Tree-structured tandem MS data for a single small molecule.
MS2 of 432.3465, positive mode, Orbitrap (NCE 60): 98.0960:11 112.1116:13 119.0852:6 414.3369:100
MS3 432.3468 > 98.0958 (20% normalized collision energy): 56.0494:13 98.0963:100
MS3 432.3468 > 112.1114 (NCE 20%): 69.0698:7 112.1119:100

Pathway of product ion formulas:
C27H46NO3+ -(C21H34O3)-> C6H12N+
C27H46NO3+ -(C20H32O3)-> C7H14N+
Q: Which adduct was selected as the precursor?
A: [M+H]+
Q: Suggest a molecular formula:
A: C27H45NO3
Q: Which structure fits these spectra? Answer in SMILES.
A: CC1CCC2N(C1)CC1C3CC4C(CC(O)C5CC(O)CCC54C)C3CCC1C2(C)O
Q: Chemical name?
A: Peimine
